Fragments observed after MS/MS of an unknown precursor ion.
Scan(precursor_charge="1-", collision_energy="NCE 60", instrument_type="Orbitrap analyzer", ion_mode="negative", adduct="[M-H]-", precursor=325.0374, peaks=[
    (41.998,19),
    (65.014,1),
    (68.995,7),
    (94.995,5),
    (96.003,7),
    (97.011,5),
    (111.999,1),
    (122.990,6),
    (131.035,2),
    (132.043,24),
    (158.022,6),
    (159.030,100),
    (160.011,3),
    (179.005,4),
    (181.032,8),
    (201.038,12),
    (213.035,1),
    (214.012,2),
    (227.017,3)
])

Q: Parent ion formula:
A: C13H8F3N4OS-
Q: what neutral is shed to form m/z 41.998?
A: C12H8F3N3S
Q: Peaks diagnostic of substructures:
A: 41.998 = cyanate
Q: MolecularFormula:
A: C13H9F3N4OS
Q: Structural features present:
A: amide; thiophene; pyrazole; pyrimidine; trifluoromethyl
Q: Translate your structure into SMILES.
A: O=C(Cc1cccs1)Nc1cnc2cc(C(F)(F)F)nn2c1
